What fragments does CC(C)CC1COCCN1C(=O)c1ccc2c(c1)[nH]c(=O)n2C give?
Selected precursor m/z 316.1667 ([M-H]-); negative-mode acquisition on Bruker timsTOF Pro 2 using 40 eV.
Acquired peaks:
strong (>30%): 228.078 316.167
medium (5-30%): 146.049 202.060 216.081 234.089 258.089 301.144
